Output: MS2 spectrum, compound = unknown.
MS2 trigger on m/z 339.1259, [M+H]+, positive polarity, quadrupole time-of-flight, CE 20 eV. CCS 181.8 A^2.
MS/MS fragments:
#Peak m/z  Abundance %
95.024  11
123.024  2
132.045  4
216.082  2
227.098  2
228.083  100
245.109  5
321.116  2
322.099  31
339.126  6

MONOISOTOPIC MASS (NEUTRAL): 338.1179. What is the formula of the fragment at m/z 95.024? C4H3N2O+. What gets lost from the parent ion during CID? H3N (ammonia) to 322.099. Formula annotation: C18H15FN4O2. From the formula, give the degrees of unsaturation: 13. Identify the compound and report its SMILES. O=C(Nc1cccc(CNC(=O)c2cn[nH]c2)c1)c1cccc(F)c1.
